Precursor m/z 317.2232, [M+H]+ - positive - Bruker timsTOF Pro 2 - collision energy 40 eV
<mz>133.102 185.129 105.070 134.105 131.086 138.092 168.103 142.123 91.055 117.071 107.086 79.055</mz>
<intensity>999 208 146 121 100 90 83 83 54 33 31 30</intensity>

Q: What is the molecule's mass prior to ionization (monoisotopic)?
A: 316.2151
Q: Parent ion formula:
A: C19H29N2O2+
Q: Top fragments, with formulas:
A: 185.129 C9H17N2O2+, 133.102 C10H13+, 105.070 C8H9+
Q: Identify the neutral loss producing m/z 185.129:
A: C10H12
Q: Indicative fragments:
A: 91.055 = benzyl/tropylium
Q: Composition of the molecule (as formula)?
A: C19H28N2O2
Q: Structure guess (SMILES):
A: Cc1ccc(C)c(C(C)NC(=O)N2CCC3(CCOCC3)C2)c1
